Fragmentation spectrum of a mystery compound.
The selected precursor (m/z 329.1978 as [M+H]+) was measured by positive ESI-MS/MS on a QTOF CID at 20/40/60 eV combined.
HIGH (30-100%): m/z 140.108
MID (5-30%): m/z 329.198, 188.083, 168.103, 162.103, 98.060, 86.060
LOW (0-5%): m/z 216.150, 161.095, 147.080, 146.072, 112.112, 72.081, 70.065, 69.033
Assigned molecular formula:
C18H24N4O2
Can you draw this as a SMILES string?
c1cc(NC(=O)C(C(C)C)N2CCCC2=O)cc2nc(C)n(C)c12
Known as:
N-(1,2-dimethyl-1H-1,3-benzodiazol-5-yl)-3-methyl-2-(2-oxopyrrolidin-1-yl)butanamide
